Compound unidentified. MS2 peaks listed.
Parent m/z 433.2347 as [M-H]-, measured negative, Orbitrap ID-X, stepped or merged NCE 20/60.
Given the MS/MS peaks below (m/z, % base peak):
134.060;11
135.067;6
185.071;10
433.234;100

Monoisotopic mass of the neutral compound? 434.2430. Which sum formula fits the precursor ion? C24H29N6O2-. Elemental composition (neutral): C24H30N6O2. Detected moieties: amide, alcohol, aniline nitrogen, benzene ring, piperidine, pyrazole, pyrimidine. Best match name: CDK12-IN-E9. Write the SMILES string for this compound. C=CC(=O)Nc1cccc(Nc2cc(N3CCCCC3CCO)nc3c(CC)cnn23)c1.
